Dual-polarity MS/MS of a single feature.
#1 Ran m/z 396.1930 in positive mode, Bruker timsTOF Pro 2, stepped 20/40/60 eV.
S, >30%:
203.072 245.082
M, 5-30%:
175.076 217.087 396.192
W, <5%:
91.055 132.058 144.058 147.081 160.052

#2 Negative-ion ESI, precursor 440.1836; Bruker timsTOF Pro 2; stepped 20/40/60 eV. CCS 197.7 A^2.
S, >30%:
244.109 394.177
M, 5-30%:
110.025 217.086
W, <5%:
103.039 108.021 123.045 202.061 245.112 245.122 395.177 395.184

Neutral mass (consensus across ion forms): 395.1857 from 396.1930 as [M+H]+, 395.1854 from 440.1836 as [M+HCOO]-
FORMULA	C22H25N3O4
FRAGMENTS	from the [M+H]+ precursor, 245.082 C14H13O4+, 217.087 C13H13O3+, 203.072 C12H11O3+, 175.076 C11H11O2+
SMILES	COc1ccc2c(C)c(CCC(=O)N3CCCCC3c3cn[nH]c3)c(=O)oc2c1
NAME	7-methoxy-4-methyl-3-{3-oxo-3-[2-(1H-pyrazol-4-yl)piperidin-1-yl]propyl}-2H-chromen-2-one
